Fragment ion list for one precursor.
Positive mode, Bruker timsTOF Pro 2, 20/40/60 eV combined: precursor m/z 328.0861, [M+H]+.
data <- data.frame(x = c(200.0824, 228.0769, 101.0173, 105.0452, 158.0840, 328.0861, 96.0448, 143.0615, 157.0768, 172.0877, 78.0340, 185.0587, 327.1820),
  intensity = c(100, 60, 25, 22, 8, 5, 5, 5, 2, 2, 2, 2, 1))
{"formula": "C15H13N5O2S", "rdbe": "12", "smiles": "Cc1nc(-c2cccnc2)[nH]c(=O)c1CC(=O)Nc1nccs1", "name": "2-[4-methyl-6-oxo-2-(pyridin-3-yl)-1,6-dihydropyrimidin-5-yl]-N-(1,3-thiazol-2-yl)acetamide"}
